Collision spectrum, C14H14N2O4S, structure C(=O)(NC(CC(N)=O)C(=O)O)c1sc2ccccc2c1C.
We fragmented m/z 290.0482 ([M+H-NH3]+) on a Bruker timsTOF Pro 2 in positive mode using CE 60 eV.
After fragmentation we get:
TALL (above 30% of base peak): [103.054; 147.027 [C9H7S+]]
MEDIUM (5-30%): [115.057; 175.024]
SHORT (below 5%): [115.052; 121.013; 175.018]
Collision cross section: 161.6
